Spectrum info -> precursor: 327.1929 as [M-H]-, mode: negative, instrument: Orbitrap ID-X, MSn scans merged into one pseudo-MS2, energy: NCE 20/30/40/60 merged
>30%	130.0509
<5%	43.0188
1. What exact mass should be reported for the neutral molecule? 328.1998
2. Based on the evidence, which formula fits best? C16H28N2O5
3. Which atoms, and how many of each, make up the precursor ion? C16H27N2O5-
4. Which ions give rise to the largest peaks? 130.0509 C5H8NO3-; 43.0188 C2H3O-
5. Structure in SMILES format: CCCCOC1CC(NC(=O)N2CCOC(C(=O)O)C2)C1(C)C
